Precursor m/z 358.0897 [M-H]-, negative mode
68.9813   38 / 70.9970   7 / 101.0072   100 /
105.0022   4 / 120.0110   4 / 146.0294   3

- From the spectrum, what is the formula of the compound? C14H21N3O4S2
- Fragment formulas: 120.0110 C3H6NO2S-, 105.0022 C3H5O2S-, 68.9813 C3HS-
- SMILES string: N1(S(=O)(=O)C2CC2)CCC(NC(=O)c2scnc2COC)CC1
- Give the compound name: N-[1-(cyclopropanesulfonyl)piperidin-4-yl]-4-(methoxymethyl)-1,3-thiazole-5-carboxamide
- Instrument: Bruker timsTOF Pro 2
- Collision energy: 60 eV
- Collision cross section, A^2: 183.2
